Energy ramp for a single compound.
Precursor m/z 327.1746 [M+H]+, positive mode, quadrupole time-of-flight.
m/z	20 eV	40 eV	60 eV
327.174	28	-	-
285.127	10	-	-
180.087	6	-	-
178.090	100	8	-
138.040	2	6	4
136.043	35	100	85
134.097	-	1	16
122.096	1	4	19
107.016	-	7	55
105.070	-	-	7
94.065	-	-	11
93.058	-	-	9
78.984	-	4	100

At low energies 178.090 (C7H16NO2S+) dominates the spectrum; 78.984 (CH3O2S+) does so at high energies.
Q: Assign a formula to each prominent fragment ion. 178.090 C7H16NO2S+, 136.043 C4H10NO2S+, 134.097 C9H12N+, 122.096 C8H12N+, 107.016 C3H7O2S+, 94.065 C6H8N+, 78.984 CH3O2S+. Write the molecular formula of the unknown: C16H26N2O3S. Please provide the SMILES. CCc1cccc(NC(=O)CN(CCS(C)(=O)=O)C(C)C)c1.
